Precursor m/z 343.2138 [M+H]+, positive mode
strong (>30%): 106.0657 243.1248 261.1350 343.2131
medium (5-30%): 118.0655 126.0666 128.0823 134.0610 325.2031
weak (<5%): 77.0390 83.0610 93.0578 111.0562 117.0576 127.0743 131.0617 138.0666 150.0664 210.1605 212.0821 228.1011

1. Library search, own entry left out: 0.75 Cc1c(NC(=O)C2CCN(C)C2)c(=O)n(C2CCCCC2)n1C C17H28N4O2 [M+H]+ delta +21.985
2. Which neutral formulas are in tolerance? C12H26N10S (+0.8 ppm), C19H26N4O2 (+2.8 ppm), C12H23FN10O (+7.3 ppm), C14H24F2N8 (-7.8 ppm); 33 CHNOPSFCl formulas within 10 ppm
3. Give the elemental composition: C19H26N4O2
4. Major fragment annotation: 325.2031 C19H25N4O+, 261.1350 C13H17N4O2+, 243.1248 C13H15N4O+, 134.0610 C8H8NO+, 128.0823 C5H10N3O+, 126.0666 C5H8N3O+, 118.0655 C8H8N+, 106.0657 C7H8N+
5. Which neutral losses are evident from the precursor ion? H2O (water) to 325.2031
6. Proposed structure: Cc1c(NC(=O)CCc2ccncc2)c(=O)n(C2CCCCC2)n1C
7. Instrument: Bruker timsTOF Pro 2
8. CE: 20/40/60 eV combined
9. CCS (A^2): 182.0
